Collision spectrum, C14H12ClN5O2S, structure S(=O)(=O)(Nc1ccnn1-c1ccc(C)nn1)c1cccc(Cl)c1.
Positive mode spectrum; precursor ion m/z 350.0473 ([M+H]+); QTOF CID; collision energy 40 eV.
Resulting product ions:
tall [over 30%]	175.086 135.067
medium [5 to 30%]	148.075 174.078 159.067
short [up to 5%]	108.056 134.072 109.064 146.072 94.053 160.063 107.049
CCS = 173.4
